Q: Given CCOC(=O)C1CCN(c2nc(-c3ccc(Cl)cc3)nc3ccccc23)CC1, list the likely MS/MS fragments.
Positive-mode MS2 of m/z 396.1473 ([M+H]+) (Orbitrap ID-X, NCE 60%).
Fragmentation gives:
intense, above 30% of base peak: 368.1157 [C20H19ClN3O2+]
moderate, 5-30%: 82.0650 [C5H8N+] / 206.0840 [C14H10N2+] / 239.0373 [C14H8ClN2+] / 241.0529 [C14H10ClN2+] / 268.0639 [C15H11ClN3+]
faint, below 5%: 128.0705 [C6H10NO2+] / 256.0637 [C14H11ClN3+] / 322.1108 [C19H17ClN3+] / 396.1476 [C22H23ClN3O2+]
